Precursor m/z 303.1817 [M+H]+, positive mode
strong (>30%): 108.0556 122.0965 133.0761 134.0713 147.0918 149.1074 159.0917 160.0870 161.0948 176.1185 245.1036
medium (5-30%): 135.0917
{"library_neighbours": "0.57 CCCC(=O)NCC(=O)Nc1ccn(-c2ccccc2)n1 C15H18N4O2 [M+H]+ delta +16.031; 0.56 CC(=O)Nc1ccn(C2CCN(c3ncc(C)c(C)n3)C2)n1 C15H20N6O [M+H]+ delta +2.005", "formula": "C16H22N4O2", "class": "Carboxylic acids and derivatives / Amino acids, peptides, and analogues", "np_class": "Alkaloids; Histidine alkaloids; Imidazole alkaloids", "smiles": "C=CC(C)(C)c1[nH]cnc1C=C1NC(=O)C(C(C)C)NC1=O", "name": "Aurantiamine", "main_family": "Trichocomaceae", "instrument": "Orbitrap ID-X", "collision_energy": "NCE 60%"}
